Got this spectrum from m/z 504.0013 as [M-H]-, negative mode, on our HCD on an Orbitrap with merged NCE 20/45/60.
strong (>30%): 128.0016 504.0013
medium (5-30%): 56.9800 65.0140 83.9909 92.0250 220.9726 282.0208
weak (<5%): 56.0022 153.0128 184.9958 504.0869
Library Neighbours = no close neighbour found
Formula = C17H12Cl2F3N7O2S
Smiles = CC(NC(=O)c1ncnc(N)c1Cl)c1ncc(C(=O)Nc2cc(C(F)(F)F)c(Cl)cn2)s1
